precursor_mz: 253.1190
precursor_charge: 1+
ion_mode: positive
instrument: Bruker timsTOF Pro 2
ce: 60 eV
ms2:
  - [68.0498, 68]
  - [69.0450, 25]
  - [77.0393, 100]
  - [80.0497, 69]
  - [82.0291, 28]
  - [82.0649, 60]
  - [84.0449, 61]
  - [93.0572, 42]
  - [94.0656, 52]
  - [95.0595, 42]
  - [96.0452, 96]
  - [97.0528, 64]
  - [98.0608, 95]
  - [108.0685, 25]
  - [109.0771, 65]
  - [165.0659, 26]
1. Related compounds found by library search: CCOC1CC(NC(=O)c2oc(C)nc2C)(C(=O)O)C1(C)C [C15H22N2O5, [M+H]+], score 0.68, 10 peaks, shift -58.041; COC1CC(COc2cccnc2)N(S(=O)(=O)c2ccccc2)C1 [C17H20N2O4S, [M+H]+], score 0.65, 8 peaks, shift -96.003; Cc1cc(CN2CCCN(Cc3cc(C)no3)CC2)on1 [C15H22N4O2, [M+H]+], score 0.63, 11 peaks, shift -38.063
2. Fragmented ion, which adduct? [M+H]+
3. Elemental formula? C12H16N2O4
4. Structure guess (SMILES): Cc1nc(C)c(C(=O)N(CCC(=O)O)C2CC2)o1
5. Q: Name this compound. 3-[N-cyclopropyl-1-(2,4-dimethyl-1,3-oxazol-5-yl)formamido]propanoic acid
